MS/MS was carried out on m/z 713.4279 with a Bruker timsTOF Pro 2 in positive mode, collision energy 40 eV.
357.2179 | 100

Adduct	[2M+H]+
Formula	C21H28N2O3
Precursor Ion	C42H57N4O6+
Fragments	357.2179 C21H29N2O3+
